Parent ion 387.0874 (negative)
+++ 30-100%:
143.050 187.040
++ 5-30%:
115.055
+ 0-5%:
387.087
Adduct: [M-H]-
Formula: C23H16O6
Fragments: 187.040 C11H7O3-; 143.050 C10H7O-; 115.055 C9H7-
Class: Naphthalenes / Naphthalenecarboxylic acids and derivatives
Smiles: O=C(O)c1cc2ccccc2c(Cc2c(O)c(C(=O)O)cc3ccccc23)c1O
Name: Pamoic acid
Instrument: Orbitrap ID-X, MSn scans merged into one pseudo-MS2
Collision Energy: NCE 15/20/40/60 merged
